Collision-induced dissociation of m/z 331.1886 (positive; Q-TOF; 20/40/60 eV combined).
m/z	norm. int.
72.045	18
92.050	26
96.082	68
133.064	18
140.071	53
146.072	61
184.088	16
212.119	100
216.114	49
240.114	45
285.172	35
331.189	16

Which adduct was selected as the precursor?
[M+H]+
Calc. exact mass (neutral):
330.1804
Proposed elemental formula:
C16H22N6O2
Annotate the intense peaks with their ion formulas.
140.071 C7H10NO2+; 96.082 C6H10N+; 92.050 C6H6N+; 72.045 C3H6NO+
Structure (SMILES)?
CN(C)C(=O)CC1(O)CCCN(c2nnnn2-c2ccccc2)C1
